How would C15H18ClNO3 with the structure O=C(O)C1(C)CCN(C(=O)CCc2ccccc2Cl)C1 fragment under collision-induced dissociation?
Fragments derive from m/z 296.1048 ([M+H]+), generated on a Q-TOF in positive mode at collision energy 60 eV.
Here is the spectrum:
strong (>30%): 77.039 84.081 103.055 125.016
medium (5-30%): 89.039 139.031
weak (<5%): 82.065 90.047 99.000 102.046 112.077
Ion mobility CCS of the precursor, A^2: 163.9
